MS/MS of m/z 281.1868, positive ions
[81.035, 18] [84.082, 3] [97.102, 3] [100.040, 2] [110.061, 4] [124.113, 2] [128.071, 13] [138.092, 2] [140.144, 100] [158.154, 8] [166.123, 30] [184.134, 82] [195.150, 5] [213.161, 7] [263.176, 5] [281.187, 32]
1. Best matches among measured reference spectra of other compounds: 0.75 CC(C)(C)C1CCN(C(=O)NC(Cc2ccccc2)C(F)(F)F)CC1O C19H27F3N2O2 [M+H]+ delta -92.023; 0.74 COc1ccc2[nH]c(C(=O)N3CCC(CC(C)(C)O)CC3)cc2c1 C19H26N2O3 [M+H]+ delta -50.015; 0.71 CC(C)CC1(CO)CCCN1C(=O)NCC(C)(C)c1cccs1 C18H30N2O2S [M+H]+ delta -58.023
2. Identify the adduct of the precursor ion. [M+H]+
3. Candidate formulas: C15H24N2O3 (+3.0 ppm), C9H25N6O2P (+6.6 ppm), C12H28N2O3S (-9.1 ppm); 14 CHNOPSFCl formulas within 10 ppm
4. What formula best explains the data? C15H24N2O3
5. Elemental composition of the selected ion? C15H25N2O3+
6. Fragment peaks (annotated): 184.134 C10H18NO2+; 166.123 C10H16NO+; 140.144 C9H18N+; 128.071 C6H10NO2+; 81.035 C5H5O+
7. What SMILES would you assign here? c1ccoc1CNC(=O)N1CCC(C(C)(C)C)C(O)C1
8. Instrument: Bruker timsTOF Pro 2
9. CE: stepped 20/40/60 eV
10. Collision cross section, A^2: 165.8
